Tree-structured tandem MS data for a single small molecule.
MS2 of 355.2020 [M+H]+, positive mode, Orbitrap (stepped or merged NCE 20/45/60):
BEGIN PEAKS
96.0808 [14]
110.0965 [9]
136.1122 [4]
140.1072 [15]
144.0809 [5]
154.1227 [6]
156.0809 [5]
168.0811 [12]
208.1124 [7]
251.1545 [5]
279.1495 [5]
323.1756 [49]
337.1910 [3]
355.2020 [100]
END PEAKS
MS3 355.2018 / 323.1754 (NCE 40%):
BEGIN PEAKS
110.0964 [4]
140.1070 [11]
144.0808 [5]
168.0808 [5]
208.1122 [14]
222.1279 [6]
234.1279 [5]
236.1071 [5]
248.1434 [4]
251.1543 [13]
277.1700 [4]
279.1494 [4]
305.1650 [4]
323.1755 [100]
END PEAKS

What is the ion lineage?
C21H27N2O3+, minus CH4O gives C20H23N2O2+
formula	C21H26N2O3
name	Minovincinine
smiles	COC(=O)C1=C2Nc3ccccc3C23CCN2CCCC(C(C)O)(C1)C23
reported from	Vinca minor, Catharanthus trichophyllus, Amsonia elliptica and 2 more
